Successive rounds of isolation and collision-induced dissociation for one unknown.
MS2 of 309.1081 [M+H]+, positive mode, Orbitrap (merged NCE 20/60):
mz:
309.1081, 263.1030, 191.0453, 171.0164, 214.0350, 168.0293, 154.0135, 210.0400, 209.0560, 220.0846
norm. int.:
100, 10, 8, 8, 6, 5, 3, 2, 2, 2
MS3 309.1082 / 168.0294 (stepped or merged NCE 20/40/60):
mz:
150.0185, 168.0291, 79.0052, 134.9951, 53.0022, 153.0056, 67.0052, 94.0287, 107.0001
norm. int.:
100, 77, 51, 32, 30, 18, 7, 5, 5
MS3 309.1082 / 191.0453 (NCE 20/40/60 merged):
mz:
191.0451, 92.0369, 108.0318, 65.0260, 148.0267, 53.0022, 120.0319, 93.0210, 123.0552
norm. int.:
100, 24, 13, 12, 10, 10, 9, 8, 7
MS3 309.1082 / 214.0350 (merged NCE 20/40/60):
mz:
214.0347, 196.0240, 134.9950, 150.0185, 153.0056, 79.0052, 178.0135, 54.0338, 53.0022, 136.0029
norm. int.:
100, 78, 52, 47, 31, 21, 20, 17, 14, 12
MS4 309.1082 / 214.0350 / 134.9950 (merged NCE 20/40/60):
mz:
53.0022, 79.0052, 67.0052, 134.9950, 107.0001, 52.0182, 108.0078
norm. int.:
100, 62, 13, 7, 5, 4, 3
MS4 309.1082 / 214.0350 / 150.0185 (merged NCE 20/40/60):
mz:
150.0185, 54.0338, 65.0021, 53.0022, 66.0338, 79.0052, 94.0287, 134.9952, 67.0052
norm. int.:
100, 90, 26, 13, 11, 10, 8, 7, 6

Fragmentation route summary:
C14H17N2O6+, minus C7H11NO2 gives C7H6NO4+
C14H17N2O6+, minus C5H10O3 gives C9H7N2O3+
Q: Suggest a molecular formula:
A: C14H16N2O6
Q: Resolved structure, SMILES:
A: O(C)c1c2n(cc(C(=O)O)c1=O)CC1OCCC(C)N1C2=O
